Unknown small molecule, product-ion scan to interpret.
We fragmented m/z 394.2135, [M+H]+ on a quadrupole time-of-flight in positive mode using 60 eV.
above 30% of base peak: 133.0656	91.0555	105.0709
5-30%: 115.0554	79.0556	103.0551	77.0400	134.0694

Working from [M+H]+: M = 394.2135 - 1.0073 = 393.2062 Da.
Accurate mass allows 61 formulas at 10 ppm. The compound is C23H27N3O3 (+2.5 ppm, 12 rings plus double bonds).
Observed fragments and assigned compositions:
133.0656 C9H9O+, loss of C14H19N3O2
115.0554 C9H7+, loss of C14H21N3O3
105.0709 C8H9+, loss of C15H19N3O3
91.0555 C7H7+, loss of C16H21N3O3; benzyl/tropylium
79.0556 C6H7+, loss of C17H21N3O3
These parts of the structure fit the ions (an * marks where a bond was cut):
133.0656 *C1OCCc2ccccc21
105.0709 *CCc1ccccc1*
91.0555 *Cc1ccccc1
79.0556 *c1ccccc1
Top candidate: N-[2-(4-benzylpiperazin-1-yl)-2-oxoethyl]-3,4-dihydro-1H-2-benzopyran-1-carboxamide, C23H27N3O3, SMILES O=C(NCC(=O)N1CCN(Cc2ccccc2)CC1)C1OCCc2ccccc21
